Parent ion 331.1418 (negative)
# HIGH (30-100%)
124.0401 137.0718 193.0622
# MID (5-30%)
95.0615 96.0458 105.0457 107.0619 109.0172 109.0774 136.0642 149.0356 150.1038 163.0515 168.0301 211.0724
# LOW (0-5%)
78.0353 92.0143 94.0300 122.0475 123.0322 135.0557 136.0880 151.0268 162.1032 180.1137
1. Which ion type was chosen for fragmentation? [M-H]-
2. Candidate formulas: C16H20N4O4 (+1.9 ppm), C13H24ClF3N2O2 (+3.7 ppm), C18H24ClF3 (-8.4 ppm), C12H16N10O2 (+10.0 ppm); 49 CHNOPSFCl formulas within 10 ppm
3. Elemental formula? C16H20N4O4
4. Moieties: ester, amide, methoxy, morpholine, pyrazole
5. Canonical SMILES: COC(=O)c1ccc(C(=O)N2CCOCC2c2c(C)n[nH]c2C)[nH]1
6. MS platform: Bruker timsTOF Pro 2
7. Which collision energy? 40 eV
8. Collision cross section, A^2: 179.5
